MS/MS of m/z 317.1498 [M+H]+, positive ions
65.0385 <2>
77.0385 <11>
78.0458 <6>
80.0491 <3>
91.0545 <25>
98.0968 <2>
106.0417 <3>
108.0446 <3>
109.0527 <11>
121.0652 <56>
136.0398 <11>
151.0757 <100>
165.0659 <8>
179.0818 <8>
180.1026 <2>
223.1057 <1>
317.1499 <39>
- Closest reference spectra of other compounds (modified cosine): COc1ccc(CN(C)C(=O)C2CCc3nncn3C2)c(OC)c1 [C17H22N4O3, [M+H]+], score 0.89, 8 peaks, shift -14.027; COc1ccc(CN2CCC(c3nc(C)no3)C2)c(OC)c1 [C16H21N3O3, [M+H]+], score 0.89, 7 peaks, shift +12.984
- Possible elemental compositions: C17H20N2O4 (+0.7 ppm), C14H24ClF3O2 (+2.6 ppm), C9H25ClN6O2S (-7.3 ppm); 48 CHNOPSFCl formulas within 10 ppm
- Determine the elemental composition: C17H20N2O4
- Which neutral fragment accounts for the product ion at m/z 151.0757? C8H10N2O2
- Any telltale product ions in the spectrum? 121.0652 = methoxybenzyl, 91.0545 = benzyl/tropylium, 77.0385 = phenyl
- Identify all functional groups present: amide; methoxy; benzene ring; pyridine
- Identify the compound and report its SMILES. COc1ccc(CN(C)C(=O)c2ccn(C)c(=O)c2)c(OC)c1
- MS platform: Bruker timsTOF Pro 2
- Which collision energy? stepped 20/40/60 eV
- CCS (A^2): 172.2
